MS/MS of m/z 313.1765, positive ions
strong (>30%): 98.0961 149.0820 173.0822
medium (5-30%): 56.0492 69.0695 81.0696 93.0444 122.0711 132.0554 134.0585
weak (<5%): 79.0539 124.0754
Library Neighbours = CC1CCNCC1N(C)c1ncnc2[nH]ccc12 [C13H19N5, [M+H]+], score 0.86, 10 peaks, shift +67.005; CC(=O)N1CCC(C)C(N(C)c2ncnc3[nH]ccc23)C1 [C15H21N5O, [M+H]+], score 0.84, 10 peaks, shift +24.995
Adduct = [M+H]+
Formula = C16H20N6O
Name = Tofacitinib
Smiles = CC1CCN(C(=O)CC#N)CC1N(C)c1ncnc2[nH]ccc12
Instrument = Orbitrap ID-X
Collision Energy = NCE 60%
